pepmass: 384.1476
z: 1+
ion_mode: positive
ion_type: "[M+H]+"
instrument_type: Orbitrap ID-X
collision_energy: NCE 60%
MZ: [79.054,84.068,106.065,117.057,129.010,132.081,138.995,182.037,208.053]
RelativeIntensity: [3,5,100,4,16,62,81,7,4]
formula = C21H22ClN3O2
groups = amide; lactam; tertiary amine; benzene ring; piperazine; aryl chloride
smiles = O=C1Nc2ccccc2CCC1N1CCN(C(=O)c2cccc(Cl)c2)CC1
